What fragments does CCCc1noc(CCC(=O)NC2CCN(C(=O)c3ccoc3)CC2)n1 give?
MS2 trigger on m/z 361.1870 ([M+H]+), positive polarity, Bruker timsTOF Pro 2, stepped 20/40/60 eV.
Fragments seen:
DOMINANT [30-100%]: 95.0132, 361.1877. INTERMEDIATE [5-30%]: 84.0807, 85.0761, 178.0868. MINOR [0-5%]: 124.0398, 125.0352, 139.0871, 167.0824, 195.1132.
